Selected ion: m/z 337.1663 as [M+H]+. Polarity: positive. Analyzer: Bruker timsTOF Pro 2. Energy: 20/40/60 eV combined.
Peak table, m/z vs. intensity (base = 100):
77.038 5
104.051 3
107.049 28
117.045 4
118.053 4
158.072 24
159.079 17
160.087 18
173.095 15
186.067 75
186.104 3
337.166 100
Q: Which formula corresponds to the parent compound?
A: C19H20N4O2
Q: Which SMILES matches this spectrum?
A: Cc1nnc(-c2ccc(C(=O)NCCCc3ccc(O)cc3)cc2)[nH]1
